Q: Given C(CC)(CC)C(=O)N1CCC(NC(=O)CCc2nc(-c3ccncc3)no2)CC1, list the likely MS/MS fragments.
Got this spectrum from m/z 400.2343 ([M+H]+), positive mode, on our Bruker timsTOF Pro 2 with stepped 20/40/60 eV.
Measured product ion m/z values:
400.2352 (100, C21H30N5O3+), 302.1624 (98, C15H20N5O2+), 285.1353 (3, C15H17N4O2+), 219.0886 (10, C10H11N4O2+), 202.0622 (11, C10H8N3O2+), 201.0778 (3, C10H9N4O+), 174.0669 (6, C9H8N3O+), 121.0403 (4), 120.0561 (5, C6H6N3+), 84.0813 (8, C5H10N+)
Collision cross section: 192.9
